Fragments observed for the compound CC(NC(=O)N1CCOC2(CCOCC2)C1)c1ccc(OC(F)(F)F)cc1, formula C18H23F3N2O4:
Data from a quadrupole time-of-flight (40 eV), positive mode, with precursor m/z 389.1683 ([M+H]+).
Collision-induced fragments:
m/z (Th)  Int.      Annotation
67.0542   5         C5H7+
69.0699   4         C5H9+
77.0385   3         C6H5+
79.0541   5         C6H7+
97.0651   57        C6H9O+
103.0545  21        C8H7+
123.0611  7
128.1071  8         C7H14NO+
140.1072  10        C8H14NO+
158.1181  57        C8H16NO2+
183.1127  3         C9H15N2O2+
189.0527  100       C9H8F3O+
201.1238  8         C9H17N2O3+
CCS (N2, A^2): 191.6
